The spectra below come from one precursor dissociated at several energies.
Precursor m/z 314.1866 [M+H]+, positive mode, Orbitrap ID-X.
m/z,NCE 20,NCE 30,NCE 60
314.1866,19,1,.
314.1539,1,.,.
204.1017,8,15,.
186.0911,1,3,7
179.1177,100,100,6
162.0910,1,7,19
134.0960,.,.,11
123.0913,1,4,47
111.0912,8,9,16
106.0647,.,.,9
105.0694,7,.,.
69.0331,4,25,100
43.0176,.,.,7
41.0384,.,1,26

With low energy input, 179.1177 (C10H15N2O+) is the prominent product ion; with high energy input, 69.0331 (C4H5O+) is.
Question: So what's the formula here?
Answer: C18H23N3O2
Question: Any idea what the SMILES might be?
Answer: CC(=O)c1ccc(NC(=O)C(C)Cn2nc(C)c(C)c2C)cc1
